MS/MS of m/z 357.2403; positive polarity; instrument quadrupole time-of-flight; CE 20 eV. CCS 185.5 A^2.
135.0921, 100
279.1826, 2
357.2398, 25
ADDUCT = [M+H]+
NEUTRAL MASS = 356.2325
FORMULA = C19H28N6O
FRAGMENTS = 135.0921 C8H11N2+
SMILES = CCN1C(=O)CC(CNCc2cnccc2N(C)C)C1c1nccn1C
